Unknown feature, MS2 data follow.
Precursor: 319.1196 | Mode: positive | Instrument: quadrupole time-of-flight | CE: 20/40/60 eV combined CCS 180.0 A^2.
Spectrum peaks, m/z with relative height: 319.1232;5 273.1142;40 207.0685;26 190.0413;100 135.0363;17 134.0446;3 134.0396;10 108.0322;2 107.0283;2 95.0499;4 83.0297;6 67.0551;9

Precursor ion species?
[M+H]+
Which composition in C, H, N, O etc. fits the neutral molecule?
C15H15FN4O3
Which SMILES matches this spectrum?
O=C(NC1CCC(C(=O)O)C1)c1cnn(-c2ccc(F)cc2)n1
